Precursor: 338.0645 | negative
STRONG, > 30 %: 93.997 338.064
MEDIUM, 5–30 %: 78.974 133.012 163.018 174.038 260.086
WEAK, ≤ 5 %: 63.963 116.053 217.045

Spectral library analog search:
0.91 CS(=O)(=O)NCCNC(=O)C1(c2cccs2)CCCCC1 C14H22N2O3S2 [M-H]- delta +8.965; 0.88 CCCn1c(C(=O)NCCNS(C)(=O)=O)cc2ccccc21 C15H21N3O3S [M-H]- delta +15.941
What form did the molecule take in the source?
[M-H]-
Formula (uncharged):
C14H17N3O3S2
Propose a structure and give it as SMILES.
CS(=O)(=O)NCCNC(=O)c1csc(Cc2ccccc2)n1
Which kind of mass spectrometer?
Bruker timsTOF Pro 2
Energy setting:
20/40/60 eV combined
CCS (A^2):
179.3
